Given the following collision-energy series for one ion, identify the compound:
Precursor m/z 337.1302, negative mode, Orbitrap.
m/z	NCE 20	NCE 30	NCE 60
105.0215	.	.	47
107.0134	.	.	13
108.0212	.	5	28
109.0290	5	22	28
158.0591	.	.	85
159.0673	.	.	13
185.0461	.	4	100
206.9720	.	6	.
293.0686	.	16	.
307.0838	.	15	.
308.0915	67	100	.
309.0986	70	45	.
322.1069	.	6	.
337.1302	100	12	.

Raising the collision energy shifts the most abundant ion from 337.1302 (C18H17N4O3-) to 185.0461 (C9H5N4O-).
Note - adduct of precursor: [M-H]-. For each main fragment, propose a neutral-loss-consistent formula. 309.0986 C16H13N4O3-; 308.0915 C16H12N4O3-; 307.0838 C16H11N4O3-; 293.0686 C15H9N4O3-; 185.0461 C9H5N4O-; 159.0673 C8H7N4-; 158.0591 C8H6N4-. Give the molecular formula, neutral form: C18H18N4O3. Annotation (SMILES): CCOc1ccc(C(=O)Nc2cccc(-c3ncn[nH]3)c2)cc1OC.
